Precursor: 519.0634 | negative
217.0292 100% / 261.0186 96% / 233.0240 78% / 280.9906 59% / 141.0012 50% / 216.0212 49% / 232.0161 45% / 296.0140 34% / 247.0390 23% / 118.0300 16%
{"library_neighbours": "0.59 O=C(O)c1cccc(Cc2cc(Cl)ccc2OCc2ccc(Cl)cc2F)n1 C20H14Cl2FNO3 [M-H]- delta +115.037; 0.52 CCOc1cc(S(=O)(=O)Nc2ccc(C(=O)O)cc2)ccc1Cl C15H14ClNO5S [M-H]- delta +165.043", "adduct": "[M+HCOO]-", "formula": "C22H19ClN2O6S", "fragments": "296.0140 C13H11ClNO3S-; 141.0012 C6H5O2S-; 118.0300 C7H4NO-", "smiles": "c1c(NC(=O)CN(c2cc(Cl)ccc2OC)S(=O)(=O)c2ccccc2)ccc2c1OCO2", "instrument": "Orbitrap ID-X", "collision_energy": "60% (normalized)"}
